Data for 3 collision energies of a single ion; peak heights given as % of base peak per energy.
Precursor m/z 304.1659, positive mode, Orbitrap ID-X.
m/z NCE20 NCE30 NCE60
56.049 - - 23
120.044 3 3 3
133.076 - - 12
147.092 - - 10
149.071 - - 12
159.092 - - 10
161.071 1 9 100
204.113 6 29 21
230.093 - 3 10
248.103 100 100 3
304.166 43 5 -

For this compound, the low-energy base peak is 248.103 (C12H14N3O3+) and the high-energy base peak is 161.071 (C9H9N2O+).
Adduct: [M+H]+
Fragments: 248.103 C12H14N3O3+; 204.113 C11H14N3O+; 161.071 C9H9N2O+; 159.092 C10H11N2+; 149.071 C8H9N2O+; 133.076 C8H9N2+; 56.049 C3H6N+
Formula: C16H21N3O3
Smiles: CC(C)(C)OC(=O)N1CCC2(CC1)C(=O)Nc1ncccc12
